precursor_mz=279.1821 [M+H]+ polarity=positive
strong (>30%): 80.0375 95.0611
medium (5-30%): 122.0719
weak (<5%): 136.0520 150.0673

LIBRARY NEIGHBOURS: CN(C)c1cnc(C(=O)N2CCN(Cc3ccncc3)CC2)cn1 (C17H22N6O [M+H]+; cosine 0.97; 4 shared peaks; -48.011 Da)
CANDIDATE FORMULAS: C14H22N4O2 (+2.0 ppm), C11H23FN4O3 (-2.1 ppm), C13H26O6 (+6.8 ppm); 7 CHNOPSFCl formulas within 10 ppm
FORMULA: C14H22N4O2
FRAGMENTS: 150.0673 C7H8N3O+, 122.0719 C6H8N3+, 80.0375 C4H4N2+
SMILES: CN(C)c1cnc(C(=O)NC2CCOC(C)(C)C2)cn1
INSTRUMENT: Bruker timsTOF Pro 2
COLLISION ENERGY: 60 eV
CCS: 166.6
